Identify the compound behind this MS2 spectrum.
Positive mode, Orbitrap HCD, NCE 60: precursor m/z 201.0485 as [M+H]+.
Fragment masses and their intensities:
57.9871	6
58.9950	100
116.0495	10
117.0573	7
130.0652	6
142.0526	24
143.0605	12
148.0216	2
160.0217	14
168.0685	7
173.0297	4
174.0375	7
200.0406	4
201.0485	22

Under [M+H]+, neutral M equals 201.0485 - 1.0073 = 200.0412 Da.
My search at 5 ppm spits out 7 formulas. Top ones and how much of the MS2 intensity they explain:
C6H11F2O3P -0.8 ppm, 2%
C7H11ClF2O2 -1.7 ppm, 2%
C5H7F3N2O3 +1.7 ppm, 15%
C11H8N2S +2.0 ppm, 100%
C8H9FN2OS -3.7 ppm, 62%
Since C11H8N2S explains more fragment intensity than any rival, it was chosen (+2.0 ppm, RDBE 9).
Interpreting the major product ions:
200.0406 C11H8N2S+, loss of H
117.0573 C8H7N+, loss of C3H2NS
116.0495 C8H6N+, loss of C3H3NS
Product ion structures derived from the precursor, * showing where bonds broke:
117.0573 *c1c[nH]c2ccccc12
116.0495 *c1c[nH]c2ccccc12
Biosynthetic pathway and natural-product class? Alkaloids; Tryptophan alkaloids
Where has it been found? Camelina sativa, Arabidopsis thaliana
Everything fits Camalexin, C11H8N2S, SMILES c1ccc2c(-c3nccs3)c[nH]c2c1.
